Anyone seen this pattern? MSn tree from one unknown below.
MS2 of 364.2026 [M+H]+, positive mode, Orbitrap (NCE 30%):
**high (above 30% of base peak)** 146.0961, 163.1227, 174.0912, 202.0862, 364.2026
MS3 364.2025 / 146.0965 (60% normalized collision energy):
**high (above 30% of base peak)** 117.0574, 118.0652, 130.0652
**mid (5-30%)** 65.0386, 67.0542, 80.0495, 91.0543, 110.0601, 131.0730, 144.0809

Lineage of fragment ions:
C22H26N3O2+, minus C12H14N2O2 gives C10H12N+
{"formula": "C22H25N3O2", "smiles": "CCOc1cccc2[nH]cc(CC(=O)NCC3(c4ccccn4)CCC3)c12", "name": "2-(4-ethoxy-1H-indol-3-yl)-N-{[1-(pyridin-2-yl)cyclobutyl]methyl}acetamide"}
